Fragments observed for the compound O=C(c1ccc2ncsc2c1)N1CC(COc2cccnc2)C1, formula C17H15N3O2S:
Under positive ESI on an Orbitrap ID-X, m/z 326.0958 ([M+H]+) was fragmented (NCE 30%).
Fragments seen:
  m/z 162.0007 intensité 100 [C8H4NOS+]
  m/z 96.0442 intensité 52 [C5H6NO+]
  m/z 326.0956 intensité 37 [C17H16N3O2S+]
  m/z 231.0588 intensité 7 [C12H11N2OS+]
  m/z 148.0755 intensité 7 [C9H10NO+]
  m/z 257.0377 intensité 2
  m/z 308.0853 intensité 2 [C17H14N3OS+]
